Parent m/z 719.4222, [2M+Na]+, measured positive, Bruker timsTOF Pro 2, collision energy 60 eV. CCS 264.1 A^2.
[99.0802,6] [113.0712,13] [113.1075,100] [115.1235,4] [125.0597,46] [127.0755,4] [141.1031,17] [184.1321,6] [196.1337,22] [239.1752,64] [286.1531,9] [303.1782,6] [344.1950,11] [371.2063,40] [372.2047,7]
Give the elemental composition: C18H28N4O3. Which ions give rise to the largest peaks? 239.1752 C13H23N2O2+, 125.0597 C7H9O2+, 113.1075 C6H13N2+. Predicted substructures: amide, tertiary amine. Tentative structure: CC1OCCCC1C(=O)N1CCCN(Cc2noc(C3CC3)n2)CC1.
